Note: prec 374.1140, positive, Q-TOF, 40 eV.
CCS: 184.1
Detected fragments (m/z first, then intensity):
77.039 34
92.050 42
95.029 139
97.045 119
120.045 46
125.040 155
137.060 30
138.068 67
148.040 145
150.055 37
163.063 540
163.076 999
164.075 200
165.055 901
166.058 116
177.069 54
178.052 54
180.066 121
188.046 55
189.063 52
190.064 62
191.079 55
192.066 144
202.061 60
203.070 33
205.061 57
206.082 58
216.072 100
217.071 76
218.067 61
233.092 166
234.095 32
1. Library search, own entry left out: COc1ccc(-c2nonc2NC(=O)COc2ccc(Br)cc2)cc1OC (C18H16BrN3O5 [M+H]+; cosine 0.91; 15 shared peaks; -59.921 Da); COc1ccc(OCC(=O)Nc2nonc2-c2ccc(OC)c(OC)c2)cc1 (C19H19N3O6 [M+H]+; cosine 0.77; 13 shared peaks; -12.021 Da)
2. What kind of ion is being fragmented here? [M+H]+
3. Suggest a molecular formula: C18H16FN3O5
4. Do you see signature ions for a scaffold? 77.039 = phenyl
5. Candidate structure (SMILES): COc1ccc(-c2nonc2NC(=O)COc2ccc(F)cc2)cc1OC
